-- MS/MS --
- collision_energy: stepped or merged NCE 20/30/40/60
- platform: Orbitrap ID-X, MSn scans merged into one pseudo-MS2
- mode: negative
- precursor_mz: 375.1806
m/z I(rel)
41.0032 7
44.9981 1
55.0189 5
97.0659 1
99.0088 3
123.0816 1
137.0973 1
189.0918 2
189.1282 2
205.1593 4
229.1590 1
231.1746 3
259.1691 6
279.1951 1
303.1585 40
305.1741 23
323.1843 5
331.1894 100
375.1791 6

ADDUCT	[M-H]-
FORMULA	C21H28O6
CLASS	Organoheterocyclic compounds / Naphthopyrans
SMILES	CC12CCC3C(C)(C)C(O)CCC3(C)C1Cc1c(oc(C(=O)O)cc1=O)O2
